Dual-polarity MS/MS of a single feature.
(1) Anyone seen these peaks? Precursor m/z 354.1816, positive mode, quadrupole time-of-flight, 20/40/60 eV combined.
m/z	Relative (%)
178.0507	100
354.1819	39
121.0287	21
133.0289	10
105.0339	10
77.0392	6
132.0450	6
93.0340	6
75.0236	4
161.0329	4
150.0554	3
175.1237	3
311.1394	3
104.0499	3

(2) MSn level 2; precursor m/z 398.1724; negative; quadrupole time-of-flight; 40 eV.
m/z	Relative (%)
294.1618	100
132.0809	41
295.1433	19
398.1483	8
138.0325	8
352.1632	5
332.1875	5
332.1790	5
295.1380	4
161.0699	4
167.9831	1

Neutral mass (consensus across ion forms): 353.1743 from 354.1816 as [M+H]+; 353.1742 from 398.1724 as [M+HCOO]-
Q: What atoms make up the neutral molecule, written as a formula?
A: C20H23N3O3
Q: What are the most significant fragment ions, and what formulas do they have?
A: from the [M+HCOO]- precursor, 352.1632 C20H22N3O3-, 295.1433 C18H19N2O2-, 294.1618 C18H20N3O-, 132.0809 C9H10N-
Q: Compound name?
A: 2-{3-[4-(3-methylphenyl)piperazine-1-carbonyl]phenoxy}acetamide
Q: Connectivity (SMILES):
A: Cc1cccc(N2CCN(C(=O)c3cccc(OCC(N)=O)c3)CC2)c1
